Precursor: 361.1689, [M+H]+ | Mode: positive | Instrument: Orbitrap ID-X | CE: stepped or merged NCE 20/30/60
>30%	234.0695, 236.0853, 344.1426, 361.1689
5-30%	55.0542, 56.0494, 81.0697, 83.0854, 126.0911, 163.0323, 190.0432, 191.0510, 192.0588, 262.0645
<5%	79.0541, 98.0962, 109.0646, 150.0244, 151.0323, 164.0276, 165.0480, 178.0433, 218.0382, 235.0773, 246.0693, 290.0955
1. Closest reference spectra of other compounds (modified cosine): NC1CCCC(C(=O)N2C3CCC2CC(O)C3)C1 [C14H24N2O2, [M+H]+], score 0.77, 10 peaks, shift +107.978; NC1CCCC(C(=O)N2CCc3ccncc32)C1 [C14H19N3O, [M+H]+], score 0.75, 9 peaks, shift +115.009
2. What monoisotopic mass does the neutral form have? 360.1620
3. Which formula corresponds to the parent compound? C18H24N4O2S
4. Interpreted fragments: 344.1426 C18H22N3O2S+, 236.0853 C11H14N3OS+, 234.0695 C11H12N3OS+, 126.0911 C7H12NO+, 81.0697 C6H9+
5. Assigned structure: NC1CCCC(C(=O)Nc2ccc3nc(N4CCOCC4)sc3c2)C1
